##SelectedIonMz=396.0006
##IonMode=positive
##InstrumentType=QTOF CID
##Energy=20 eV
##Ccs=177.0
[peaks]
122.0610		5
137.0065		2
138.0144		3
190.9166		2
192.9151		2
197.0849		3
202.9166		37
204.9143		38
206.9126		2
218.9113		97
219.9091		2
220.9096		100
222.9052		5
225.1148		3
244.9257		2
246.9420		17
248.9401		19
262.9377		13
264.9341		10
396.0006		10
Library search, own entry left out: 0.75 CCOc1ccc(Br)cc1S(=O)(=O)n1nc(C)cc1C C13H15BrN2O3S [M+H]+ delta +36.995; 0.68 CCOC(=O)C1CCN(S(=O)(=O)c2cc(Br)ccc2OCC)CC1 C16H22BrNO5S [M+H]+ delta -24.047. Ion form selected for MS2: [M+H]+. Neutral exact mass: 394.9939. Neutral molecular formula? C15H14BrN3O3S. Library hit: 1-(5-bromo-2-ethoxybenzenesulfonyl)-5-methyl-1H-1,2,3-benzotriazole. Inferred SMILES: CCOc1ccc(Br)cc1S(=O)(=O)n1nnc2cc(C)ccc21.
